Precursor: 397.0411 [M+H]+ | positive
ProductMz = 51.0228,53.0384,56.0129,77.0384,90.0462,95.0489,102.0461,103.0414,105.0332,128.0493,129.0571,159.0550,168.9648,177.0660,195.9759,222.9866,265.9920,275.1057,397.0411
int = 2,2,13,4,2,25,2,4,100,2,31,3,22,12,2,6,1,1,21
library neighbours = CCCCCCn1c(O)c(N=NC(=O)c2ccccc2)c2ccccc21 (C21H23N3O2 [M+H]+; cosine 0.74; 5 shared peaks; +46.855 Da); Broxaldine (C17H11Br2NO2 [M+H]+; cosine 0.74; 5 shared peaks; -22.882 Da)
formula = C17H13BrN6O
precursor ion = C17H14BrN6O+
fragments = 168.9648 C7H6Br+; 77.0384 C6H5+
rdbe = 14
smiles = Brc1ccccc1Cc1nnn(Cc2noc(-c3ccccc3)n2)n1
instrument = Orbitrap ID-X
collision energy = merged NCE 20/30/60
